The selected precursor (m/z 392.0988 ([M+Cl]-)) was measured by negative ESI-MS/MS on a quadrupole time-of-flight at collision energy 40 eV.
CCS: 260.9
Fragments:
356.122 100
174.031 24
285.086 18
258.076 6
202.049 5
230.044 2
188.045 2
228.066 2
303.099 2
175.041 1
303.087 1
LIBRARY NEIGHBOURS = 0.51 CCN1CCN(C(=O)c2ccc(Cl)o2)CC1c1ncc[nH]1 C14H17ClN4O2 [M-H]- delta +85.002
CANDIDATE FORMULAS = C22H19N3S (-1.6 ppm), C16H18F3N3O3 (-1.8 ppm), C9H24ClN9S2 (+2.6 ppm), C13H19N5O7 (+2.7 ppm), C18H19N3O5 (-8.6 ppm); 78 CHNOPSFCl formulas within 10 ppm
FORMULA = C16H18F3N3O3
PRECURSOR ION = C16H18ClF3N3O3-
FRAGMENTS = 356.122 C16H17F3N3O3-, 258.076 C12H11F3NO2-, 202.049 C9H7F3NO-
GROUPS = phenol; tertiary amine; benzene ring; morpholine; trifluoromethyl
SMILES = c1c(CN2CCOC(c3nnc(CC)o3)C2)cc(O)cc1C(F)(F)F
